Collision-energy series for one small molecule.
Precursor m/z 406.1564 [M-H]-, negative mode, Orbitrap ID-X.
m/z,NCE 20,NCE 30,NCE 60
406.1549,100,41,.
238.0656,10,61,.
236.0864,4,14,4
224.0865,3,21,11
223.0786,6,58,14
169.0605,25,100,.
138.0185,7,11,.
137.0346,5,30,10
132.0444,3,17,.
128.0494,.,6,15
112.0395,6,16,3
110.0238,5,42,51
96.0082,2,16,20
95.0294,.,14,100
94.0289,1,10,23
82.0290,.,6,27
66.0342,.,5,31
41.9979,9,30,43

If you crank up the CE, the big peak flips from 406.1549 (C23H21FN3O3-) to 95.0294 (C6H4F-).
Give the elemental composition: C23H22FN3O3
Elucidated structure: COc1cc(CCC(=O)NCC(c2ccc(F)cc2)c2c[nH]c3ccccc23)on1
